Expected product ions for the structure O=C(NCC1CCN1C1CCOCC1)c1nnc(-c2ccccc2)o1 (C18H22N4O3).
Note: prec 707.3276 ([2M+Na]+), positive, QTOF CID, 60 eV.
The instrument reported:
>30%: 365.159 [C18H22N4NaO3+]
5-30%: 154.123 [C9H16NO+] 219.110 [C10H16N2NaO2+] 252.074 [C12H11N3NaO2+]
<5%: 169.039 197.128 [C10H17N2O2+]
Collision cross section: 267.3
